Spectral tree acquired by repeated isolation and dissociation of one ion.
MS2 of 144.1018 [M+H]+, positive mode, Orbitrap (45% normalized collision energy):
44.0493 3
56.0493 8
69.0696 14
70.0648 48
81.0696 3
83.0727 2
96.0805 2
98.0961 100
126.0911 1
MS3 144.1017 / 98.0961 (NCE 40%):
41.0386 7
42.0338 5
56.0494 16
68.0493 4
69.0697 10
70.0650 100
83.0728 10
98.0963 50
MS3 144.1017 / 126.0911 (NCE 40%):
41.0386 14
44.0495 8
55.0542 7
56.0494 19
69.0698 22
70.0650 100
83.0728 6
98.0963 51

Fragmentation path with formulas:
C7H14NO2+, minus CH2O2 gives C6H12N+
C7H14NO2+, minus H2O gives C7H12NO+
formula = C7H13NO2
smiles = CC1(C(=O)O)CCCNC1
name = 3-Methylpiperidine-3-carboxylic acid
